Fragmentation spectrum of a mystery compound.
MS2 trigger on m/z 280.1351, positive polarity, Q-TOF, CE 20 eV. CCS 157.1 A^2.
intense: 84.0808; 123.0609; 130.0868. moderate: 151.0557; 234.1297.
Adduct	[M+H]+
Formula	C15H18FNO3
Groups	carboxylic acid; amide; benzene ring; aryl fluoride
Name	1-[3-(2-fluorophenyl)propanamido]cyclopentane-1-carboxylic acid
Smiles	O=C(CCc1ccccc1F)NC1(C(=O)O)CCCC1
